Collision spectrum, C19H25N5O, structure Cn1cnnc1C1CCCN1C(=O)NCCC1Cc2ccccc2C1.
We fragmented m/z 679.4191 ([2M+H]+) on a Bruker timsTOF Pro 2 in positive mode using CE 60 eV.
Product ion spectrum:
70.0665 15 C4H8N+
84.0565 100 C3H6N3+
153.1142 39 C7H13N4+
179.0936 4 C8H11N4O+
257.1662 3 C16H21N2O+
340.2145 36 C19H26N5O+
